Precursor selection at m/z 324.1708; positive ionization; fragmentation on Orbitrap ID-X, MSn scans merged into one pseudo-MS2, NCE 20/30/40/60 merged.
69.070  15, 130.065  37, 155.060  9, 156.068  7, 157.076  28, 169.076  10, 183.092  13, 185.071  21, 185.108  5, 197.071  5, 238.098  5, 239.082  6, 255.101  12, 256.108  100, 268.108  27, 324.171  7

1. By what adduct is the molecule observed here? [M+H]+
2. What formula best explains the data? C19H21N3O2
3. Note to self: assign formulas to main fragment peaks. 268.108 C15H14N3O2+, 256.108 C14H14N3O2+, 185.071 C11H9N2O+, 157.076 C10H9N2+, 130.065 C9H8N+
4. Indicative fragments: 130.065 = indolylmethyl (quinolinium)
5. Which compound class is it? Organic acids and derivatives > Carboxylic acids and derivatives > Amino acids, peptides, and analogues
6. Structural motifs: lactam; benzene ring; indole; piperazine
7. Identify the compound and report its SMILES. C=CC(C)(C)c1[nH]c2ccccc2c1C=C1NC(=O)C(C)NC1=O
8. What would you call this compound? neoechinulin A
9. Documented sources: Aspergillus ruber, Aspergillus amstelodami and 2 more
